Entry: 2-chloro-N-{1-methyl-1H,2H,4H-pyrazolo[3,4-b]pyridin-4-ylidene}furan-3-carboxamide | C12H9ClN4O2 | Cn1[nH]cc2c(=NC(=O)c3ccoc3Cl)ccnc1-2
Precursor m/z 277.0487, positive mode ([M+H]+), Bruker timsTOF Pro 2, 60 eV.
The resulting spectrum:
72.985 47, 86.964 73, 92.998 2, 100.980 14, 105.045 3, 128.974 100, 135.044 3, 149.083 3, 150.067 7, 185.083 6
Ion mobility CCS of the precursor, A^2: 156.8
